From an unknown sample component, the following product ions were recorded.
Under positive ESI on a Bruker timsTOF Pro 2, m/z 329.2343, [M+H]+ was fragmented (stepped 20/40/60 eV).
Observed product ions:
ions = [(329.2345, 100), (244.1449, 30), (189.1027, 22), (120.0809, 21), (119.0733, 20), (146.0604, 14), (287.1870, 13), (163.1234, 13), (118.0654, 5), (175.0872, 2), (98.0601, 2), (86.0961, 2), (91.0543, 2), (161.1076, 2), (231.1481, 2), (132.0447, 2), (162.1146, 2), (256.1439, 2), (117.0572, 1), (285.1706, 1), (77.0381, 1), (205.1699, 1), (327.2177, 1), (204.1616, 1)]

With [M+H]+ as the ion type, we get M = 329.2343 - 1.0073 = 328.2270.
The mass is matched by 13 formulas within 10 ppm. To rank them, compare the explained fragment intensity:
C19H28N4O +2.2 ppm, 92%
C9H26F2N10O +3.4 ppm, 63%
C12H25FN10 +6.9 ppm, 44%
C16H29FN4O2 -1.3 ppm, 37%
C17H33N2O2P -2.9 ppm, 36%
Formula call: C19H28N4O | +2.2 ppm | RDBE 8
Proposed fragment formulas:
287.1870 C16H23N4O+, loss of propene (C3H6)
244.1449 C14H18N3O+, loss of C5H11N
189.1027 C11H13N2O+, loss of C8H16N2
163.1234 C10H15N2+, loss of C9H14N2O
146.0604 C9H8NO+, loss of C10H21N3
120.0809 C8H10N+, loss of C11H19N3O
119.0733 C8H9N+, loss of C11H20N3O
118.0654 C8H8N+, loss of C11H21N3O
Candidate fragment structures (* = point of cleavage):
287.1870 *N1CCN(c2ccc(C(=O)NCC(C)(C)C#N)cc2)CC1
244.1449 *NC(=O)c1ccc(N2CCN(C(C)C)CC2)cc1
189.1027 *C(=O)c1ccc(N2CCN(*)CC2)cc1
163.1234 *c1ccc(N2CCN(*)CC2)cc1
Final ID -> CC(C)N1CCN(c2ccc(C(=O)NCC(C)(C)C#N)cc2)CC1 | C19H28N4O
